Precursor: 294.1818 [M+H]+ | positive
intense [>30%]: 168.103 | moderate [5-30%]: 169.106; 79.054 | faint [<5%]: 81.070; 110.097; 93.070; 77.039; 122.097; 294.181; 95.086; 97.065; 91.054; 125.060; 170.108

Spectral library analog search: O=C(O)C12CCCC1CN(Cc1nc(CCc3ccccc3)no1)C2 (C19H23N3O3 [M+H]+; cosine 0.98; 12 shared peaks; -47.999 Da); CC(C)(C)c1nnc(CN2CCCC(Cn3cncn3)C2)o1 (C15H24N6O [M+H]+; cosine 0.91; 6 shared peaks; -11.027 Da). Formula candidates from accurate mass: C15H23N3O3 (+2.0 ppm), C15H23F4N (-7.3 ppm), C12H27N3O3S (-9.5 ppm); 13 CHNOPSFCl formulas within 10 ppm. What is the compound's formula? C15H23N3O3. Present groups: carboxylic acid, tertiary amine, pyrrolidine. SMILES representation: CCCCc1noc(CN2CC3CCCC3(C(=O)O)C2)n1. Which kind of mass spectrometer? Bruker timsTOF Pro 2. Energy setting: stepped 20/40/60 eV. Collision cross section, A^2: 173.7.
